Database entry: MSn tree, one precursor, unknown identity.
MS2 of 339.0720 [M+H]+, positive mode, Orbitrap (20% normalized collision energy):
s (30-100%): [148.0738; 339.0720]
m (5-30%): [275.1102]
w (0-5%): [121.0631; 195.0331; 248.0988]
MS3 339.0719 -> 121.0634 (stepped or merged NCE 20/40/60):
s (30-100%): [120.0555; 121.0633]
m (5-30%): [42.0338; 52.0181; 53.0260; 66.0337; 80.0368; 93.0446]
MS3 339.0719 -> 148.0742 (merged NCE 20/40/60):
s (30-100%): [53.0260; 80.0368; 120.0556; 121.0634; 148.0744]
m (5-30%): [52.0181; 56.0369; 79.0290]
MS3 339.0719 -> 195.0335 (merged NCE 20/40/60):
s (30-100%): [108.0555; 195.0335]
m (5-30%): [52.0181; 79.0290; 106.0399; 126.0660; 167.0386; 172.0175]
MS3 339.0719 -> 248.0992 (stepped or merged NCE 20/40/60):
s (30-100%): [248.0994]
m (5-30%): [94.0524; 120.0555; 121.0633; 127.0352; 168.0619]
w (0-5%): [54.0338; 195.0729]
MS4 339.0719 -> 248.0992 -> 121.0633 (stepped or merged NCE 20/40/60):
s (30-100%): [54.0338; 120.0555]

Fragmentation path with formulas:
C14H13F2N4O2S+ -(C7H5F2O2S)-> C7H8N4+
C14H13F2N4O2S+ -(C7H6F2O)-> C7H7N4OS+
Formula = C14H12F2N4O2S
Smiles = c1cc(F)cc(CS(=O)(=O)Nc2cnc3cc(C)nn3c2)c1F
